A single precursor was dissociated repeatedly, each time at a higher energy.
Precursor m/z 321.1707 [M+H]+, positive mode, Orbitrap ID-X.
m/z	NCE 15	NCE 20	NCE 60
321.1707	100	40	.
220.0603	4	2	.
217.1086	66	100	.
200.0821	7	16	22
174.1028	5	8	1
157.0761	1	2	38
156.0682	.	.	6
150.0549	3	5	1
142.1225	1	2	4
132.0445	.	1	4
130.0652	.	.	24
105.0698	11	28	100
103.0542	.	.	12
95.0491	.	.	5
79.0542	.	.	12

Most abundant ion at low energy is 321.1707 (C19H21N4O+); at high energy it is 105.0698 (C8H9+).
1. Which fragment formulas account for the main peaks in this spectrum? 217.1086 C11H13N4O+; 200.0821 C11H10N3O+; 157.0761 C10H9N2+; 130.0652 C9H8N+; 105.0698 C8H9+; 103.0542 C8H7+; 79.0542 C6H7+
2. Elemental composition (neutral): C19H20N4O
3. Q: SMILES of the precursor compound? CC(NC(=O)NCc1ccccc1-n1ccnc1)c1ccccc1
